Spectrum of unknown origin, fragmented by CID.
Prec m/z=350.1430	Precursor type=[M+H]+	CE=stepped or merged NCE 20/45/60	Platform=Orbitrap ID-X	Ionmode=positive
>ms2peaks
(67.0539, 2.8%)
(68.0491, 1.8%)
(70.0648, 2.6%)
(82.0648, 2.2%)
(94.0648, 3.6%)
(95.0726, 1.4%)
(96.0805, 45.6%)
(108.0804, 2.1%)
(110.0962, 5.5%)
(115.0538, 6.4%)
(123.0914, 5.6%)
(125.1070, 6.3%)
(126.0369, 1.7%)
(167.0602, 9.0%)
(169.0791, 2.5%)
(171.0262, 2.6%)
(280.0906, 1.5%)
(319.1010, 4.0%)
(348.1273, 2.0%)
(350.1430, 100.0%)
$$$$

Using [M+H]+, the arithmetic 350.1430 - 1.0073 gives 349.1357 Da for M.
29 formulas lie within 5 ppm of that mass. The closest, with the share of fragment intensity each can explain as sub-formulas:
C18H21ClFN3O 0.0 ppm, 95%
C19H19N5S -1.1 ppm, 100%
C16H20FN5OS -4.4 ppm, 100%
Tied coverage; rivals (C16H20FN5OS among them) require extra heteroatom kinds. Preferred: C19H19N5S, -1.1 ppm, RDBE 13.
Proposed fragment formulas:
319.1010 C18H15N4S+, loss of methylamine (CH5N)
96.0805 C6H10N+, loss of C13H10N4S
Explained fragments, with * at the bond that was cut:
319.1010 *CCC(CC*)c1nnc2sc(-c3ccc4ccccc4c3)nn12
96.0805 *C1CCN(C)CC1
Conclusion: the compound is CN1CCC(c2nnc3sc(-c4ccc5ccccc5c4)nn23)CC1, formula C19H19N5S.
